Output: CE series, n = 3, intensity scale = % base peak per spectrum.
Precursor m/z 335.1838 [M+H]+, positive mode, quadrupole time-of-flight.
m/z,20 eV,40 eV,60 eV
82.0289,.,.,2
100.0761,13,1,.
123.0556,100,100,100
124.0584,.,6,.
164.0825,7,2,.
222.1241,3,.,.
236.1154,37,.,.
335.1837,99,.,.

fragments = 123.0556 C6H7N2O+; 100.0761 C5H10NO+
formula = C15H22N6O3
smiles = CCn1c(C2CC(OC)CN2C(=O)c2cn(C)nc2C)n[nH]c1=O
